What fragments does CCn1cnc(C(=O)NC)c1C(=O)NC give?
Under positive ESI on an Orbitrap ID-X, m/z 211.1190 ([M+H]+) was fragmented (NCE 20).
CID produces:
166.0979 96
180.0771 999 C8H10N3O2+
193.1089 234 C9H13N4O+
211.1196 255 C9H15N4O2+
